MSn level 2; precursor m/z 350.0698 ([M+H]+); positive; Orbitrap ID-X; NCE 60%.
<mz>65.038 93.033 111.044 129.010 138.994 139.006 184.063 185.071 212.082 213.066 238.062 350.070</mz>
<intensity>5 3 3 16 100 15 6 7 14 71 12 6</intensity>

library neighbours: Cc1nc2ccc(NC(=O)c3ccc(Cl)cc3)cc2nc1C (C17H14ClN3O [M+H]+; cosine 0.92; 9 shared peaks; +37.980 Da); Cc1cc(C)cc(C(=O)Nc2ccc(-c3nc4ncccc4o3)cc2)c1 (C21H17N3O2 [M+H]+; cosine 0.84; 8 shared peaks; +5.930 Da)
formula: C19H12ClN3O2
groups: amide; benzene ring; pyridine; aryl chloride
smiles: c1(Cl)cccc(C(=O)Nc2cncc(-c3nc4ccccc4o3)c2)c1
name: N-[5-(1,3-benzoxazol-2-yl)pyridin-3-yl]-3-chlorobenzamide
